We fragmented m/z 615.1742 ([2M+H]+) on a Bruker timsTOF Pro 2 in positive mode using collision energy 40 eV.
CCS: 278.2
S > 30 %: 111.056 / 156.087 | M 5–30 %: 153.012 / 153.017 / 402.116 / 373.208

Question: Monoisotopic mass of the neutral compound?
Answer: 307.0836
Question: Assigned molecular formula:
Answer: C13H14ClN5O2
Question: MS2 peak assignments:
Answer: 156.087 C5H10N5O+; 153.012 C8H6ClO+
Question: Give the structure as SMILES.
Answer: NCCn1cc(C(=O)NC2COc3c(Cl)cccc32)nn1
Question: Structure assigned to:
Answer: 1-(2-aminoethyl)-N-(7-chloro-2,3-dihydro-1-benzofuran-3-yl)-1H-1,2,3-triazole-4-carboxamide
